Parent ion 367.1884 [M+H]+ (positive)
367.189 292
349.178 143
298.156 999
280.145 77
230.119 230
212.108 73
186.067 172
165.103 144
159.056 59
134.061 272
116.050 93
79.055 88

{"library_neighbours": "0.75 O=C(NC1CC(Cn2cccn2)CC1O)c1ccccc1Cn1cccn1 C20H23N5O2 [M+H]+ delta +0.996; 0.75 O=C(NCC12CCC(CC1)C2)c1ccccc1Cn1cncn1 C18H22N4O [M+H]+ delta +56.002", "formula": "C19H22N6O2", "smiles": "O=C(NC1CC(Cn2cccn2)CC1O)c1ccccc1Cn1cncn1", "instrument": "Bruker timsTOF Pro 2", "collision_energy": "stepped 20/40/60 eV", "ccs": "180.6"}
